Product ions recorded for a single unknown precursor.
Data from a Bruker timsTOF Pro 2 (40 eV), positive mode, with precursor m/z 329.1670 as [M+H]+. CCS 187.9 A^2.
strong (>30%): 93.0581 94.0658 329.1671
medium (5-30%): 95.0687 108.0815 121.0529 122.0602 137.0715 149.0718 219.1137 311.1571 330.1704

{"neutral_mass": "328.1587", "precursor_ion": "C19H22FN2O2+", "fragments": "311.1571 C19H20FN2O+, 219.1137 C12H15N2O2+, 122.0602 C7H8NO+", "neutral_losses": "H2O (water) to 311.1571", "formula": "C19H21FN2O2", "rdbe": "10", "groups": "amide; alcohol; benzene ring; pyridine; piperidine; aryl fluoride", "smiles": "c1c(C(=O)N2CCC(O)(Cc3cccc(F)c3)CC2)ccnc1C"}
